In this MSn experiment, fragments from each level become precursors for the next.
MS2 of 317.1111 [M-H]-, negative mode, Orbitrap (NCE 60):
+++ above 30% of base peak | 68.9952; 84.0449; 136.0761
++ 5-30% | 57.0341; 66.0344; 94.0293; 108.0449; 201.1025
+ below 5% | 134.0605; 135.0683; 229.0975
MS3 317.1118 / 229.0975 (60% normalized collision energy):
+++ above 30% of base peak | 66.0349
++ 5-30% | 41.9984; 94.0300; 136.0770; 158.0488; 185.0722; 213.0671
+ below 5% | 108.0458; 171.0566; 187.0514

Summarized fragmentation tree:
C14H16F3N2O3-, minus CH3F3O gives C13H13N2O2-
Formula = C14H17F3N2O3
Smiles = CC(C)c1ccc(C(=O)N2CCOC(C(F)(F)F)C2)c(=O)[nH]1
